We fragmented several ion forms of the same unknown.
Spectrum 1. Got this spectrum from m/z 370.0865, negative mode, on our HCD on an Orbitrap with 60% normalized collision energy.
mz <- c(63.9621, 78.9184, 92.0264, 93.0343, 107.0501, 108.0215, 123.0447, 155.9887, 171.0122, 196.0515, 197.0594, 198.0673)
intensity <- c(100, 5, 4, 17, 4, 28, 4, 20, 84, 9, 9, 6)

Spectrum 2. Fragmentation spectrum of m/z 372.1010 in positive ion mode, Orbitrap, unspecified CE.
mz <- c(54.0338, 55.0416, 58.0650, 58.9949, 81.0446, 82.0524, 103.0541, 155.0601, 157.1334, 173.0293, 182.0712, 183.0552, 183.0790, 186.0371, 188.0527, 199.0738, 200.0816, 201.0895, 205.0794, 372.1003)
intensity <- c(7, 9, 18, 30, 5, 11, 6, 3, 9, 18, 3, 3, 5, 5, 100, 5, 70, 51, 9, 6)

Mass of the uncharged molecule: 371.0938 from 370.0865 as [M-H]-; 371.0937 from 372.1010 as [M+H]+.
formula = C18H17N3O4S
fragments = from the [M+H]+ precursor, 200.0816 C11H10N3O+, 183.0552 C11H7N2O+, 182.0712 C11H8N3+
smiles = COc1ccc(S(=O)(=O)Nc2cccnc2Nc2ccc(O)cc2)cc1
